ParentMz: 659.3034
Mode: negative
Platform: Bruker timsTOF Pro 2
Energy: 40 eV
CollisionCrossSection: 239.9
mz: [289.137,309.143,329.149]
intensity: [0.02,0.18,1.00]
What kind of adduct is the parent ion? [2M-H]-
From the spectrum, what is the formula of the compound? C16H21F3N2O2
